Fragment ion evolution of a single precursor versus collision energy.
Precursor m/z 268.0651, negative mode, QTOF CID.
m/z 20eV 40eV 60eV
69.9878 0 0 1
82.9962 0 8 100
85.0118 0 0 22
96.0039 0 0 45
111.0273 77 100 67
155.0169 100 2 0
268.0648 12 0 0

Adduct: [M-H]-
Fragments: 111.0273 C6H7S-, 96.0039 C5H4S-, 85.0118 C4H5S-, 82.9962 C4H3S-
Formula: C12H15NO4S
Smiles: c1csc(C(=O)N2CCOCC2C(=O)O)c1CC
